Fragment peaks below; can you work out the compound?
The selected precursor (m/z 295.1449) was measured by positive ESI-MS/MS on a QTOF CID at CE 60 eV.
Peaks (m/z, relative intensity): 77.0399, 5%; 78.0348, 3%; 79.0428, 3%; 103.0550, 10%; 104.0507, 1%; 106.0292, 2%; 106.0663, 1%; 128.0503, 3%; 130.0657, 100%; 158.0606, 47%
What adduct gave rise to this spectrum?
[M+H]+
Elemental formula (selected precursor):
C18H19N2O2+
MS2 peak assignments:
158.0606 C10H8NO+, 130.0657 C9H8N+, 103.0550 C8H7+, 77.0399 C6H5+
The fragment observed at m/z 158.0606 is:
C10H8NO+
Which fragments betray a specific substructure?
77.0399 = phenyl
So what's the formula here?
C18H18N2O2
Enter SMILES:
OCCc1ccc(NCc2ccc(-c3cccnc3)o2)cc1
